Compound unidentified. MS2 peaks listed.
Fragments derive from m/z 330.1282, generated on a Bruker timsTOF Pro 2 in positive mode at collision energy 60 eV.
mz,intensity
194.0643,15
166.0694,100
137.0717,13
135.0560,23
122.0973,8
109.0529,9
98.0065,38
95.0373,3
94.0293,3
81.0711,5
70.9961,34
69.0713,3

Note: [M+H]+ assumed; M = 330.1282 - 1.0073 = 329.1209 Da.
Formula: C17H19N3O2S, +3.4 ppm, RDBE 10 (one of 52 candidates at 10 ppm).
Fragment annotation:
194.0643 C10H12NOS+, loss of C7H8N2O
166.0694 C9H12NS+, loss of C8H8N2O2
137.0717 C7H9N2O+, loss of C10H11NOS
135.0560 C7H7N2O+, loss of C10H13NOS
109.0529 C6H7NO+, loss of C11H13N2OS
98.0065 C4H4NS+, loss of C13H16N2O2
95.0373 C5H5NO+, loss of C12H15N2OS
94.0293 C5H4NO+, loss of C12H16N2OS
69.0713 C5H9+, loss of C12H11N3O2S
Suggested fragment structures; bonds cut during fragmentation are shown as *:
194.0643 *C(=O)c1sc(C2CCCC2)nc1C
166.0694 *c1sc(C2CCCC2)nc1C
137.0717 *N1CCOc2ccncc21
135.0560 *N1CCOc2ccncc21
Structure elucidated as Cc1nc(C2CCCC2)sc1C(=O)N1CCOc2ccncc21; its formula is C17H19N3O2S.
